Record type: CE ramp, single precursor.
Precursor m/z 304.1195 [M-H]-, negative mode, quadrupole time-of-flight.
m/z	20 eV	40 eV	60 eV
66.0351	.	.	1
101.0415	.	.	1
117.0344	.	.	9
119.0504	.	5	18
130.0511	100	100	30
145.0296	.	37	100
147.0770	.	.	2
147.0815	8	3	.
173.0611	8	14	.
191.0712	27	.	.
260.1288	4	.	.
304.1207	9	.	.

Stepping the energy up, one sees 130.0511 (C5H8NO3-) lose its lead to 145.0296 (C9H5O2-).
{"formula": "C16H19NO5", "smiles": "O=C(O)C1COCCN1C(=O)Cc1ccc2c(c1)CCCO2"}
